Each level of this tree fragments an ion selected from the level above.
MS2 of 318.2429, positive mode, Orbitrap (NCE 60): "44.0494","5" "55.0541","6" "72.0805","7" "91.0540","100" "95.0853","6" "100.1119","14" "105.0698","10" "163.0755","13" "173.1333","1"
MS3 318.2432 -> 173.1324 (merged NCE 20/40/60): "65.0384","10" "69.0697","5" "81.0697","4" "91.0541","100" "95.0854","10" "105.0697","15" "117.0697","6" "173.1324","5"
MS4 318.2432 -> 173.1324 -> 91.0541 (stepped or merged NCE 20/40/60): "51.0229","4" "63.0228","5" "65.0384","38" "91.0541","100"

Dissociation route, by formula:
C20H32NO2+ -(C7H15NO2)-> C13H17+ -(C6H10)-> C7H7+
1. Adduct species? [M+H]+
2. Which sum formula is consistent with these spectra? C20H31NO2
3. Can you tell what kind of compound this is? Benzene and substituted derivatives
4. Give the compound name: drofenine
5. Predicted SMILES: CCN(CC)CCOC(=O)C(c1ccccc1)C1CCCCC1
